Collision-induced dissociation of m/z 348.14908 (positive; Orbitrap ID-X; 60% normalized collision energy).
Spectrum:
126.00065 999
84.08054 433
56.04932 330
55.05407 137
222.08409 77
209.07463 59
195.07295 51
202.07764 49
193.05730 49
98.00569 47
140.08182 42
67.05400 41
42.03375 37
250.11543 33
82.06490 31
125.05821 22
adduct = [M+H]+
neutral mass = 347.1416
precursor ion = C16H22N5O2S+
fragments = 193.05730 C10H11NOS+, 56.04932 C3H6N+, 55.05407 C4H7+, 42.03375 C2H4N+
formula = C16H21N5O2S
rdbe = 9
groups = amide, aniline nitrogen, piperidine, thiazole
smiles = Cc1ncsc1C(=O)N1CCCC(Oc2nccnc2N(C)C)C1
